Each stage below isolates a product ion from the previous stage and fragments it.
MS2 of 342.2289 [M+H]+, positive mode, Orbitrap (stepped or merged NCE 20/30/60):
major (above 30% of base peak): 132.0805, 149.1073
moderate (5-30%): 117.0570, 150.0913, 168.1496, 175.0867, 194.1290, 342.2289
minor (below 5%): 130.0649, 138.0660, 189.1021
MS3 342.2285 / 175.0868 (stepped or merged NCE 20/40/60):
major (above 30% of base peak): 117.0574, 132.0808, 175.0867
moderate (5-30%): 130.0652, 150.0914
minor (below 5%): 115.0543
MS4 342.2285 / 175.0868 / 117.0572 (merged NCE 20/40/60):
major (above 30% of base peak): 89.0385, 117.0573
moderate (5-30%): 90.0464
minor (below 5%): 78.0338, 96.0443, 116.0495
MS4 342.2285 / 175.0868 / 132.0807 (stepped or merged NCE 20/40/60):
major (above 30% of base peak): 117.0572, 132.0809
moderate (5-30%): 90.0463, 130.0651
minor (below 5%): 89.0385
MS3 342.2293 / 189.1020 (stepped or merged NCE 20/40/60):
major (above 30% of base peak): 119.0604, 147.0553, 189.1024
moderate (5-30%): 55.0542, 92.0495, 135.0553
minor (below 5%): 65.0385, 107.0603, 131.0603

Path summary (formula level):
C19H28N5O+, minus C9H17N3 gives C10H11N2O+, minus C2H4NO gives C8H7N+
C19H28N5O+, minus C9H17N3 gives C10H11N2O+, minus CHNO gives C9H10N+
1. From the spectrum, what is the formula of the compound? C19H27N5O
2. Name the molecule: 3-[5-ethyl-1-(2-methylpropyl)-1H-pyrazol-4-yl]-1-[(8S)-5,6,7,8-tetrahydroquinolin-8-yl]urea
3. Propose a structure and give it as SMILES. CCc1c(NC(=O)NC2CCCc3cccnc32)cnn1CC(C)C
